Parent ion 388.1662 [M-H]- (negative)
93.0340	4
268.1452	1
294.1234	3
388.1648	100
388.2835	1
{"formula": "C23H23N3O3", "precursor_ion": "C23H22N3O3-", "class": "Benzenoids > Benzene and substituted derivatives > Anilides", "smiles": "Cc1ccc(NC(=O)c2cccc(N(C)C)c2)cc1NC(=O)c1ccc(O)cc1", "instrument": "Orbitrap ID-X", "collision_energy": "NCE 20"}
